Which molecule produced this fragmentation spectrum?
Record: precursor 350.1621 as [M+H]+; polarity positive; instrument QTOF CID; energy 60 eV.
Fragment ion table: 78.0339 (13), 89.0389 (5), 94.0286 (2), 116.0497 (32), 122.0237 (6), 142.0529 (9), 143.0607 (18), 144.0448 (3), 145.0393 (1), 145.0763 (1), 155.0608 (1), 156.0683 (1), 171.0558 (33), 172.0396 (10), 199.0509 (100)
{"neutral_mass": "349.1539", "precursor_ion": "C19H20N5O2+", "fragments": "199.0509 C11H7N2O2+; 171.0558 C10H7N2O+; 143.0607 C9H7N2+; 116.0497 C8H6N+; 78.0339 C5H4N+", "formula": "C19H19N5O2", "rdbe": "13", "groups": "amide, pyridine, piperidine, pyrazole", "smiles": "O=C(c1cccnc1Oc1cccnc1)N1CCCC(n2cccn2)C1"}
